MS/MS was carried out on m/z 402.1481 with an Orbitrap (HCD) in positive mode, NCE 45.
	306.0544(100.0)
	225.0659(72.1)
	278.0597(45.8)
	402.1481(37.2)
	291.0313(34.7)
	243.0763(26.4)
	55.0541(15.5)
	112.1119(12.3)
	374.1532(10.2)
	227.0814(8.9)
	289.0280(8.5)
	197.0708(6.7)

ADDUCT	[M+H]+
CANDIDATE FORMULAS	C20H23N3O4S (-0.3 ppm), C15H30Cl2N3O3P (+1.6 ppm), C15H24ClN7O2S (+1.9 ppm), C12H22ClF6N5O (-2.2 ppm), C17H24FN3O5S (-3.1 ppm); 70 CHNOPSFCl formulas within 5 ppm
FORMULA	C20H23N3O4S
FRAGMENTS	306.0544 C13H12N3O4S+; 278.0597 C12H12N3O3S+; 225.0659 C13H9N2O2+; 112.1119 C7H14N+; 55.0541 C4H7+
SMILES	CN1C(=O)c2cc(S(=O)(=O)NC3CCCCCC3)ccc2Oc2cccnc21
